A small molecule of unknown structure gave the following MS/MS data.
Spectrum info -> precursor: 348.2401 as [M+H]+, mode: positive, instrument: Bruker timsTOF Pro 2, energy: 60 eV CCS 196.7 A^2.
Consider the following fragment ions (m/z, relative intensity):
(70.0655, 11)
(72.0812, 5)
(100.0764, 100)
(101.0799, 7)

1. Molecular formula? C18H29N5O2
2. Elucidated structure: Cc1cc(C(C)C)nc(N2CCN(C(=O)CN3CCOCC3)CC2)n1
3. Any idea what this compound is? 1-{4-[4-methyl-6-(propan-2-yl)pyrimidin-2-yl]piperazin-1-yl}-2-(morpholin-4-yl)ethan-1-one
